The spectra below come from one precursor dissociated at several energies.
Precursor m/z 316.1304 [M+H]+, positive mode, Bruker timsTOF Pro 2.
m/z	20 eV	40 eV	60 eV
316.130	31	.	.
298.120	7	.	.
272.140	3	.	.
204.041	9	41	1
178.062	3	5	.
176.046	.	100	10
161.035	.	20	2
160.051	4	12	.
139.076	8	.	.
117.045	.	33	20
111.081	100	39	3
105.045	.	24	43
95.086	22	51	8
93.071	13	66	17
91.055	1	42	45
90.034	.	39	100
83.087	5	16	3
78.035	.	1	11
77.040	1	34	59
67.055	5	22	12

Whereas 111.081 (C7H11O+) is the most intense fragment under gentle conditions, 90.034 (C6H4N+) prevails under harsh ones.
Interpreted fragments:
204.041 C9H6N3O3+, 176.046 C8H6N3O2+, 161.035 C8H5N2O2+, 160.051 C8H6N3O+, 117.045 C7H5N2+, 111.081 C7H11O+, 95.086 C7H11+, 93.071 C7H9+
Give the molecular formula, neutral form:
C16H17N3O4
2D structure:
CC1(C(=O)Nc2cccc(-c3noc(=O)[nH]3)c2)CC2CCC1O2
